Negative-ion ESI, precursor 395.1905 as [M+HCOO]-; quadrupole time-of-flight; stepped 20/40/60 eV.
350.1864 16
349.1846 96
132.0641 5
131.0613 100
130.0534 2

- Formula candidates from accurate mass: C18H24F2N4O (+1.4 ppm), C10H23FN10O3 (-4.5 ppm), C12H26F4N4O3 (-5.2 ppm), C11H27N8O3P (-5.9 ppm); 37 CHNOPSFCl formulas within 10 ppm
- Based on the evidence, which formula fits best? C18H24F2N4O
- Main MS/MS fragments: 349.1846 C18H23F2N4O-; 131.0613 C8H7N2-
- 2D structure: Cc1nc2ccccc2n1CCNC(=O)C1CCN(CC(F)F)CC1
